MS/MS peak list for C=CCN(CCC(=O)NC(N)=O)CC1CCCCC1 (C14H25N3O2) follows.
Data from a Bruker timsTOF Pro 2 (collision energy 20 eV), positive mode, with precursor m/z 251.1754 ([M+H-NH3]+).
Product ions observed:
[251.176, 100], [209.129, 17]
[166.160, 67], [166.122, 4]
[155.082, 5], [124.112, 5]
[97.101, 10], [84.081, 9]
CCS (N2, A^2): 159.1
